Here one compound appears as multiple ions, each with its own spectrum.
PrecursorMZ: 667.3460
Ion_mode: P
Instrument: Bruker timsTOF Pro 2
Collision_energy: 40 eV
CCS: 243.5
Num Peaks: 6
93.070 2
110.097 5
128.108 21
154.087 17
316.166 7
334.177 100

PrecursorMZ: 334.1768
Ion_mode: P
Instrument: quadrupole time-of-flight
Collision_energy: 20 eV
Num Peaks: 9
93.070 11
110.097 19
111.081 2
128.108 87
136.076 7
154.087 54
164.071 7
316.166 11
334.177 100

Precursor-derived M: 333.1694 from 667.3460 as [2M+H]+, 333.1695 from 334.1768 as [M+H]+.
{"formula": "C17H23N3O4", "fragments": "from the [M+H]+ precursor, 316.166 C17H22N3O3+; 154.087 C8H12NO2+; 128.108 C7H14NO+; 110.097 C7H12N+; 93.070 C7H9+", "smiles": "NC(=O)COc1cccc(CNC(=O)N2C3CCC2CC(O)C3)c1"}
